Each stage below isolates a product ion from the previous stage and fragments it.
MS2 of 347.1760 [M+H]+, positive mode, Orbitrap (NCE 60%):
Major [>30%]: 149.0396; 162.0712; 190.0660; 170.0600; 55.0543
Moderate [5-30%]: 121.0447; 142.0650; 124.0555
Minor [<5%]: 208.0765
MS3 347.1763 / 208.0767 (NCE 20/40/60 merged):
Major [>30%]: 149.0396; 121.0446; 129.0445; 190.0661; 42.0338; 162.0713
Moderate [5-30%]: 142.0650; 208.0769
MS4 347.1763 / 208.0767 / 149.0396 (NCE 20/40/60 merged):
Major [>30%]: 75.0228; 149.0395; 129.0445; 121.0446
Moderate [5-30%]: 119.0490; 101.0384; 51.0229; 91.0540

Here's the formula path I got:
C19H24FN2O3+, minus C8H13NO gives C11H11FNO2+, minus C2H5NO gives C9H6FO+
1. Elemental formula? C19H23FN2O3
2. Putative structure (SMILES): C1(COC(=O)C2=C(C)NC(=O)NC2c2ccccc2F)CCCCC1
